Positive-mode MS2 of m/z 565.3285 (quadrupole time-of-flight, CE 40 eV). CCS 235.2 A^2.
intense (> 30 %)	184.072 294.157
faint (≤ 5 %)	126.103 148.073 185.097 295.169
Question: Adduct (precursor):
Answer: [2M+Na]+
Question: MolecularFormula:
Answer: C16H21N3O
Question: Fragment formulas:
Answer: 294.157 C16H21N3NaO+; 184.072 C10H11NNaO+
Question: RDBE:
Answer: 8
Question: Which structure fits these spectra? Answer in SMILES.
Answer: Cc1ccc(NC(=O)CCn2nc(C)c(C)c2C)cc1
